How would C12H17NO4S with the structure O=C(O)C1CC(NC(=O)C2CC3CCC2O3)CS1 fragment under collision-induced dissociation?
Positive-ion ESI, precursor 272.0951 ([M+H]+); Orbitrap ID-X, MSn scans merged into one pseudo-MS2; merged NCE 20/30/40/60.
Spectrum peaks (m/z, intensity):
strong (>30%): 272.095 148.042 125.059 97.065 85.010 81.033 79.054
medium (5-30%): 142.086 102.037 95.049 81.070 67.054
